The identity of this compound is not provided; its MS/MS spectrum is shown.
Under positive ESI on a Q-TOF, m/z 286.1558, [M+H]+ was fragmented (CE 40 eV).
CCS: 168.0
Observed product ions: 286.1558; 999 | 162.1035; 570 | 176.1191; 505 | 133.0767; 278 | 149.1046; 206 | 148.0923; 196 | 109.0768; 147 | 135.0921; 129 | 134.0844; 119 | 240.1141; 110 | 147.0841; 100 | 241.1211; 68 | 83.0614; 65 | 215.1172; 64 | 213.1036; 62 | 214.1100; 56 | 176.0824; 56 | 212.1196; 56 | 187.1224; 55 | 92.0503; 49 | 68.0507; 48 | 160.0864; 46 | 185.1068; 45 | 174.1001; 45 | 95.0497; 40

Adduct [M+H]+ -> M = 286.1558 - 1.0073 = 285.1485 Da
How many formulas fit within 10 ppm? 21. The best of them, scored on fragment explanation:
C7H21FN7O2P +2.4 ppm, 79%
C16H19N3O2 +2.8 ppm, 82%
C9H16FN9O +8.2 ppm, 82%
C11H17F2N7 -9.9 ppm, 76%
Parsimony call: C16H19N3O2 (+2.8 ppm, RDBE 9) beats C9H16FN9O, which covers the fragments equally but needs more heteroatom kinds.
Fragment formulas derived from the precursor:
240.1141 C14H14N3O+, loss of C2H6O
213.1036 C13H13N2O+, loss of C3H7NO
176.1191 C10H14N3+, loss of C6H6O2
162.1035 C9H12N3+, loss of C7H8O2
135.0921 C8H11N2+, loss of C8H9NO2
134.0844 C8H10N2+, loss of C8H10NO2
133.0767 C8H9N2+, loss of C8H11NO2
Output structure Cc1cc(N2CCOC(c3ccco3)C2)nc(C2CC2)n1, formula C16H19N3O2.
